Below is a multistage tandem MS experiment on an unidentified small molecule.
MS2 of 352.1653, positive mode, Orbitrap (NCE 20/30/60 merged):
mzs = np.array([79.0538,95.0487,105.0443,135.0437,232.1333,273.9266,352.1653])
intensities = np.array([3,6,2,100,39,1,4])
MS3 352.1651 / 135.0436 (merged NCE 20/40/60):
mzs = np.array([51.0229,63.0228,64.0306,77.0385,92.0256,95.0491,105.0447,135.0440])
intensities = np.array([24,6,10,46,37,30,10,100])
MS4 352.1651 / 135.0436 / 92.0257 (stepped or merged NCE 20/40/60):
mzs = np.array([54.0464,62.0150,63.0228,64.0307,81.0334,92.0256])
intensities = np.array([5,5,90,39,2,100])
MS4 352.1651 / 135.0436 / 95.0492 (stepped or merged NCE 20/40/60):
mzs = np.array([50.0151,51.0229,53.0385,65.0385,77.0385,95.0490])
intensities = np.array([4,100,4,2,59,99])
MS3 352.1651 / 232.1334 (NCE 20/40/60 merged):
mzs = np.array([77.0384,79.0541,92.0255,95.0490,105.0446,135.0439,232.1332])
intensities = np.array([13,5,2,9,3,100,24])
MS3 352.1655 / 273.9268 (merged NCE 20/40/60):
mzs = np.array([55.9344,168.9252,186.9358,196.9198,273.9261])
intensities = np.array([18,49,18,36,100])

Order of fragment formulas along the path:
C20H22N3O3+, minus C12H15N3O gives C8H7O2+, minus C2H3O gives C6H4O+
C20H22N3O3+, minus C12H15N3O gives C8H7O2+, minus C2O gives C6H7O+
C20H22N3O3+, minus C6H4N2O gives C14H18NO2+
Adduct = [M+H]+
Formula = C20H21N3O3
Smiles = C(#N)c1ccnc(OCC2CCCN(C(=O)c3ccccc3OC)C2)c1
